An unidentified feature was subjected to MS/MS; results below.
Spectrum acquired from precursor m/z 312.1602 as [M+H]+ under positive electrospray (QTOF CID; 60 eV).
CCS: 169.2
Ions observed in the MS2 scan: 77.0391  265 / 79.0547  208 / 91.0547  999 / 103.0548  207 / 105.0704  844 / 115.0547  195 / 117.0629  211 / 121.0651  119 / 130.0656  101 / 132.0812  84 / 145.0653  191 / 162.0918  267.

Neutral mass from [M+H]+: 312.1602 - 1.0073 = 311.1529 Da.
Only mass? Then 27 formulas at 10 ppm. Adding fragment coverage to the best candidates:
C12H21N7OS +0.3 ppm, 94%
C16H22FNO4 -1.2 ppm, 94%
C19H21NO3 +2.5 ppm, 94%
C14H22ClN5O +5.3 ppm, 94%
C13H22N5O2P +5.8 ppm, 94%
Tie-break: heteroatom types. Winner C19H21NO3 (+2.5 ppm, RDBE 10); runner-up C12H21N7OS needs more element kinds.
Assigned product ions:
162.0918 C10H12NO+, loss of C9H10O2
115.0547 C9H7+, loss of C10H15NO3
105.0704 C8H9+, loss of C11H13NO3
103.0548 C8H7+, loss of C11H15NO3
91.0547 C7H7+, loss of C12H15NO3; benzyl/tropylium
79.0547 C6H7+, loss of C13H15NO3
77.0391 C6H5+, loss of C13H17NO3; phenyl
The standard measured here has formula C19H21NO3 and structure COC(C(=O)N1CCOc2ccc(C)cc2C1)c1ccccc1.
